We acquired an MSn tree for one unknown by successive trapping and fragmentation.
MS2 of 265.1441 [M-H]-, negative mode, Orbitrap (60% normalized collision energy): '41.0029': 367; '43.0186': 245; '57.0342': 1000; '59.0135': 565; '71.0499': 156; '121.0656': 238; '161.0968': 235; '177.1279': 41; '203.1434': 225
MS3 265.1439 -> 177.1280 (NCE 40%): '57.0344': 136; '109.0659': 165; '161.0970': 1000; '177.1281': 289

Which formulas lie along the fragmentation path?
C15H21O4- -(C3H4O3)-> C12H17O-
{"formula": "C15H22O4", "np_class": "Terpenoids; Sesquiterpenoids; Iphionane sesquiterpenoids", "name": "Cyperanic acid", "smiles": "C=C(C(=O)O)C1CCC2(C)CCC(O)C2(C(C)=O)C1"}
